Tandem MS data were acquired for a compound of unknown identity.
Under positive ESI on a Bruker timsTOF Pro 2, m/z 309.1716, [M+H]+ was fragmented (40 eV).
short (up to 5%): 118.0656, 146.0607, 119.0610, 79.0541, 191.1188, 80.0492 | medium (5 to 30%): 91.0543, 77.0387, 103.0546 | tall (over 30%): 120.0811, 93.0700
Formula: C18H20N4O
Smiles: CCNC(=O)NCc1ccc(Cn2cnc3ccccc32)cc1
